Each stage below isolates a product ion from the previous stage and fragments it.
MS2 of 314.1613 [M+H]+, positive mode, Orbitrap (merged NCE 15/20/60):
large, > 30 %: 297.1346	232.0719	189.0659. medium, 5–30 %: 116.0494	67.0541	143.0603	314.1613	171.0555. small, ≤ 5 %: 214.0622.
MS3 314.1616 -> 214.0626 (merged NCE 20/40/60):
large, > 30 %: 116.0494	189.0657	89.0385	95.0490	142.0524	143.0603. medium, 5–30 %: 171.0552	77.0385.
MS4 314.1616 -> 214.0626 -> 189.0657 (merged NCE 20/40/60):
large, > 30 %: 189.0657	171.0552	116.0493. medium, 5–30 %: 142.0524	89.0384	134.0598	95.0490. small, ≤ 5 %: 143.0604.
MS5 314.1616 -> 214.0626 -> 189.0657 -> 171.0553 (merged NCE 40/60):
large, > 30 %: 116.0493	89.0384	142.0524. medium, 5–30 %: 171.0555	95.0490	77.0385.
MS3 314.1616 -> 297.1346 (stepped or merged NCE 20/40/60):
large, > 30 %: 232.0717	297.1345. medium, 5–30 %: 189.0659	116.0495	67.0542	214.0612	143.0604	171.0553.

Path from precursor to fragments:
C16H20N5O2+ -(C5H12N2)-> C11H8N3O2+
C16H20N5O2+ -(H3N)-> C16H17N4O2+
{"formula": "C16H19N5O2", "smiles": "NC(=O)c1cc(C(=O)NCC(N)C2CC2)nn1-c1ccccc1"}
